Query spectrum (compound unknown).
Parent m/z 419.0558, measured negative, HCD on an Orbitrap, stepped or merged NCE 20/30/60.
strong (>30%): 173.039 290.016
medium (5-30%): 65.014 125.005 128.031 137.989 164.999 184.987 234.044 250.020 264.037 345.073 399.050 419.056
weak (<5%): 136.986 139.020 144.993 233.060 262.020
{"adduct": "[M-H]-", "formula": "C19H15ClF2N4OS", "smiles": "c1(F)ccc(F)c(NC(=O)CSc2cc(NCc3ccc(Cl)cc3)ncn2)c1"}
